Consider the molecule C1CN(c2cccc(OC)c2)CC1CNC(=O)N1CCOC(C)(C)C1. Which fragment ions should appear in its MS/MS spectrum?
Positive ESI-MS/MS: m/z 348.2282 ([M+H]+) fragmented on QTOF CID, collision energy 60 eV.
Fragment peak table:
MZ, RA [%], ion
136.0762, 100, C8H10NO+
188.1076, 85, C12H14NO+
190.1185, 42, 
175.0994, 31, C11H13NO+
70.0289, 28, C3H4NO+
134.0605, 27, C8H8NO+
162.0922, 27, C10H12NO+
233.1290, 27, C13H17N2O2+
173.0842, 20, C11H11NO+
145.0889, 19, C10H11N+
107.0497, 18, C7H7O+
174.0912, 18, C11H12NO+
108.0574, 17, 
148.0762, 17, C9H10NO+
73.0649, 14, C4H9O+
160.0760, 14, C10H10NO+
